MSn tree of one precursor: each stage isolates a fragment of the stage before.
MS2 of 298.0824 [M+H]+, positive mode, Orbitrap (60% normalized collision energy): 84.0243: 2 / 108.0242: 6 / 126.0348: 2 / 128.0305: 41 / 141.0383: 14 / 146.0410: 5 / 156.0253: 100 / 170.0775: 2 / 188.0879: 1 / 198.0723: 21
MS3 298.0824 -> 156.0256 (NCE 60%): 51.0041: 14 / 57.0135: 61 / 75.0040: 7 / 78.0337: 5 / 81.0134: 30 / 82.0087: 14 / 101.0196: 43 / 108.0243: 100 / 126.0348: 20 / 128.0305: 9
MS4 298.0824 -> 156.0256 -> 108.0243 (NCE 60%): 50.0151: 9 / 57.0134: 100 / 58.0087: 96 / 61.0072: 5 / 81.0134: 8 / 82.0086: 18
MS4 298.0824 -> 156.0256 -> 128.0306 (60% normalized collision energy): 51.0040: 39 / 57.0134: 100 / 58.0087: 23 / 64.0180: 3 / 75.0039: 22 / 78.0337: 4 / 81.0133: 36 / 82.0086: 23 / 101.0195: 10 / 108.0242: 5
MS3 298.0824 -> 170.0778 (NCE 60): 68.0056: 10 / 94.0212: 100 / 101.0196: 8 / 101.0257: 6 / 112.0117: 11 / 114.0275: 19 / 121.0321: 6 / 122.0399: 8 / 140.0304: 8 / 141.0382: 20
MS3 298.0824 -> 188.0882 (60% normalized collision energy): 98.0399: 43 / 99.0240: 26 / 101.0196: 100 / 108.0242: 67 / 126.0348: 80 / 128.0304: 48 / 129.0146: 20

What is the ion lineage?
C13H14F2N3OS+ -(C6H10N2S)-> C7H4F2NO+ -(CHFO)-> C6H3FN+
C13H14F2N3OS+ -(C6H10N2S)-> C7H4F2NO+ -(CO)-> C6H4F2N+
C13H14F2N3OS+ -(C4H4N2OS)-> C9H10F2N+
1. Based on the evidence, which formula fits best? C13H13F2N3OS
2. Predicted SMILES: CCCNc1c(F)cc(C(=O)Nc2nccs2)cc1F
3. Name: 3,5-difluoro-4-(propylamino)-N-(1,3-thiazol-2-yl)benzamide
